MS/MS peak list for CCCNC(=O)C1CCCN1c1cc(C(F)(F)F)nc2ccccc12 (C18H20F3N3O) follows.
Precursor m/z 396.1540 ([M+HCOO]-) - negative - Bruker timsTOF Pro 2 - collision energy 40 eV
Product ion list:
strong (>30%): 196.038 [C10H5F3N-] 237.064 [C12H8F3N2-] 265.097 [C14H12F3N2-]
weak (<5%): 126.091 [C7H12NO-] 197.052 [C12H6FN2-] 210.052 211.048 [C10H6F3N2-] 211.052 237.109 322.111
